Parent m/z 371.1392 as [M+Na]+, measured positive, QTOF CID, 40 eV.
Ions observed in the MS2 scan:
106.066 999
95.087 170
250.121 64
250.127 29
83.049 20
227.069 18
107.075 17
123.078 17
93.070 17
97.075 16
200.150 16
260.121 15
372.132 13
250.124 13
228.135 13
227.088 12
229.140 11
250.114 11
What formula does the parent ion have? C18H24N2NaO3S+
Which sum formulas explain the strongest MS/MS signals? 250.121 C15H17NNaO+; 106.066 C7H8N+; 95.087 C7H11+
What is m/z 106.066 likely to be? C7H8N+
What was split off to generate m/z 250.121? C3H7NO2S
What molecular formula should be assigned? C18H24N2O3S
In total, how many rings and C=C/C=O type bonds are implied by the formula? 8
Which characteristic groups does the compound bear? amide; sulfonamide; benzene ring
Resolved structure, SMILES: C=CCNS(=O)(=O)Cc1ccc(NC(=O)C2CC3CCC2C3)cc1
